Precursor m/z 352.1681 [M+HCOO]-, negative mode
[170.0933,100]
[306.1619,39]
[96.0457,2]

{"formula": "C16H22FN3O2", "fragments": "306.1619 C16H21FN3O2-; 170.0933 C7H12N3O2-", "groups": "lactam; urea; benzene ring; aryl fluoride", "smiles": "Cc1cc(F)ccc1CCNC(=O)NC1CCC(=O)N(C)C1", "instrument": "Bruker timsTOF Pro 2", "collision_energy": "stepped 20/40/60 eV", "ccs": "188.4"}
